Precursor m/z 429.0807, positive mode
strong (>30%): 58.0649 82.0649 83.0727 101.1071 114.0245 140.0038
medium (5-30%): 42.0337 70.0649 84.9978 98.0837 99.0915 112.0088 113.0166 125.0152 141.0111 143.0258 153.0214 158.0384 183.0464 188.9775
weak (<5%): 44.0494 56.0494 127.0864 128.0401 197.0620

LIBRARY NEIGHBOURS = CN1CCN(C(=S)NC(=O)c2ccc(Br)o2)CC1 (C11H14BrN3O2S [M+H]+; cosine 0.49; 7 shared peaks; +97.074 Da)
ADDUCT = [M+H]+
FORMULA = C17H21ClN4O3S2
DIAGNOSTIC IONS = 125.0152 = chlorobenzyl
SMILES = Cc1c(Cl)cccc1S(=O)(=O)Nc1nc(CC(=O)N2CCN(C)CC2)cs1
INSTRUMENT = Orbitrap ID-X
COLLISION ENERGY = 60% (normalized)
